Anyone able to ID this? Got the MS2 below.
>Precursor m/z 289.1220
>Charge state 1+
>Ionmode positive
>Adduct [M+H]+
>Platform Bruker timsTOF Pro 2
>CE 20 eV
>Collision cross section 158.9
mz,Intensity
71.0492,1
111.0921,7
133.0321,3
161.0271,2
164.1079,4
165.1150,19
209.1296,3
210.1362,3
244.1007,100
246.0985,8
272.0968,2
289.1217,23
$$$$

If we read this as [M+H]+, the neutral should be 289.1220 - 1.0073 = 288.1147 Da.
Only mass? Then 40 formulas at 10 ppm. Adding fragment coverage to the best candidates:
C10H14F2N6O2 +0.3 ppm, 91%
C12H20N2O4S +1.2 ppm, 95%
C11H18FN4O2P -1.4 ppm, 93%
C13H13FN6O +4.3 ppm, 91%
Coverage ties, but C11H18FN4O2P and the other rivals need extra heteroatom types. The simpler C12H20N2O4S is right (+1.2 ppm; RDBE 4).
Product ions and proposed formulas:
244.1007 C11H18NO3S+, loss of formamide (or NH3 + CO) (CH3NO)
165.1150 C10H15NO+, loss of C2H6NO3S
164.1079 C10H14NO+, loss of C2H7NO3S
133.0321 C5H9O2S+, loss of C7H12N2O2
111.0921 C6H11N2+, loss of C6H10O4S
Final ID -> CC1(C(N)=O)CCN(C(=O)C2(S(C)(=O)=O)CCC2)C1 | C12H20N2O4S
Some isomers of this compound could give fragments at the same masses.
